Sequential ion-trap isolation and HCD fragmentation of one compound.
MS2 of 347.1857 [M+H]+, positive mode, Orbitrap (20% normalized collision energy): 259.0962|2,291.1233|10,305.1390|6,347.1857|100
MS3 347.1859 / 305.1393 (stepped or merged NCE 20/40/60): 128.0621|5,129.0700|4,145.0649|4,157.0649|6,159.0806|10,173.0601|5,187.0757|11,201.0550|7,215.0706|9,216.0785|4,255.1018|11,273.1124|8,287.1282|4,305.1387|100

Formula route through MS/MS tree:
C20H27O5+, minus C3H6 gives C17H21O5+
Based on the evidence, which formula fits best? C20H26O5
SMILES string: C=CC(C)(C)c1cc2cc(CC(O)C(C)(C)O)c(OC)cc2oc1=O
So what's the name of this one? Swietenocoumarin I
